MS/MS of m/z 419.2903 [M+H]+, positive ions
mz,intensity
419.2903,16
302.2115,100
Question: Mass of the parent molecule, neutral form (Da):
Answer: 418.2832
Question: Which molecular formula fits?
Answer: C24H38N2O4
Question: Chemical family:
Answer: Carboxylic acids and derivatives
Question: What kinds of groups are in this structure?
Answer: ester; methoxy; primary amine; tertiary amine; benzene ring; piperidine
Question: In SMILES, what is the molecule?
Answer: COc1cc2c(cc1OC)C1CC(OC(=O)C(N)C(C)C)C(CC(C)C)CN1CC2
Question: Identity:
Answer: Valbenazine
Question: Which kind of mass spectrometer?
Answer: Orbitrap ID-X
Question: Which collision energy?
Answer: 20% (normalized)
